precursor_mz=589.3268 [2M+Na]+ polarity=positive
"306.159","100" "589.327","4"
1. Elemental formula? C17H21N3O
2. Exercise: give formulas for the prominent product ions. 306.159 C17H21N3NaO+
3. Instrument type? Bruker timsTOF Pro 2
4. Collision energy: 20 eV
5. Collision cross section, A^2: 254.8
